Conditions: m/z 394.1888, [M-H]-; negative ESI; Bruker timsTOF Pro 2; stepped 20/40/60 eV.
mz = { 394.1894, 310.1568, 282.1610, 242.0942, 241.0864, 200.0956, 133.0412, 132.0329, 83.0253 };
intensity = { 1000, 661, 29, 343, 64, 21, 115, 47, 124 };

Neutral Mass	395.1957
Precursor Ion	C21H24N5O3-
Fragments	310.1568 C18H20N3O2-, 242.0942 C13H12N3O2-, 133.0412 C7H5N2O-, 83.0253 C3H3N2O-
Formula	C21H25N5O3
Rdbe	12
Groups	amide, benzene ring, imidazole
Smiles	Cc1nc(C2(NC(=O)c3ccc4c(c3)[nH]c(=O)n4C3CCCC3)CCCC2)no1
